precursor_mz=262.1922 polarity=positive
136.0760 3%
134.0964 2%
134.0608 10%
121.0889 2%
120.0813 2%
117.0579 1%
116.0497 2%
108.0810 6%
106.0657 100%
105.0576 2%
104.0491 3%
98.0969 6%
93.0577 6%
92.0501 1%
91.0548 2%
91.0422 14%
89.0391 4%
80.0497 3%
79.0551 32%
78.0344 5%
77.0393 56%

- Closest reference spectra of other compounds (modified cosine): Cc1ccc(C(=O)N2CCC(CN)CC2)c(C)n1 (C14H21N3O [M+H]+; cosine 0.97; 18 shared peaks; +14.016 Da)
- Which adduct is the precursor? [M+H]+
- Candidate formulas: C12H24FN3O2 (-1.3 ppm), C15H23N3O (+3.1 ppm), C8H20FN9 (+9.0 ppm); 6 CHNOPSFCl formulas within 10 ppm
- what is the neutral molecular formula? C15H23N3O
- Elemental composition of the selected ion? C15H24N3O+
- Moieties: amide; secondary amine; pyridine; piperidine
- Predicted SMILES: c1cc(C)nc(C)c1C(=O)N1CCC(CNC)CC1
- Instrument: Bruker timsTOF Pro 2
- CE: 60 eV
- Collision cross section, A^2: 168.5
